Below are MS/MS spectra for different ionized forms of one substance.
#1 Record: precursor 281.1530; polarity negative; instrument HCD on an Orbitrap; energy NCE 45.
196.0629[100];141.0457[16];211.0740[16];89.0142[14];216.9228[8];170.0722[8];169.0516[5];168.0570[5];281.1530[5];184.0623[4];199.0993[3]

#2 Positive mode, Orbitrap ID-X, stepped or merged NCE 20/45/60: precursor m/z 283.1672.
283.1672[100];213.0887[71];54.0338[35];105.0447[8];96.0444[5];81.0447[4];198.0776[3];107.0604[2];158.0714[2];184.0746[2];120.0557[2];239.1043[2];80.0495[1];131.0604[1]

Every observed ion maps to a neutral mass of 282.1603 from 281.1530 as [M-H]-, 282.1599 from 283.1672 as [M+H]+.
1. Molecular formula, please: C15H18N6
2. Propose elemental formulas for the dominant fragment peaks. from the [M+H]+ precursor, 213.0887 C10H9N6+, 198.0776 C10H8N5+, 54.0338 C3H4N+
3. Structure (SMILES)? n1c(NC(CC)CC)ccc2nnc(-c3ccccn3)n12
